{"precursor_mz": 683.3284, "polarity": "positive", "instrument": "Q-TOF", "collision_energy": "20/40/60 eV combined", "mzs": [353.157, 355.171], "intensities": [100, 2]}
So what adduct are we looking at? [2M+Na]+
Determine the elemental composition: C17H22N4O3
Annotated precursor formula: C34H44N8NaO6+
